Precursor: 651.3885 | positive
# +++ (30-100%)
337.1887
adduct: [2M+Na]+
neutral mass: 314.1994
formula: C19H26N2O2
fragments: 337.1887 C19H26N2NaO2+
instrument: Bruker timsTOF Pro 2
collision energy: 20 eV
ccs: 256.0
